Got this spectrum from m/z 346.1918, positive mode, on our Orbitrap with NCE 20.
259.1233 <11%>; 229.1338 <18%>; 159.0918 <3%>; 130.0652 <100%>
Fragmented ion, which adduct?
[M+H]+
From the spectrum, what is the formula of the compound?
C22H23N3O
Assigned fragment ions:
259.1233 C18H15N2+; 229.1338 C14H17N2O+; 159.0918 C10H11N2+; 130.0652 C9H8N+
Identify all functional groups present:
amide; benzene ring; indole
Canonical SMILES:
C(C)CC(=O)N(Cc1cccc2[nH]ccc12)Cc1cccc2[nH]ccc12
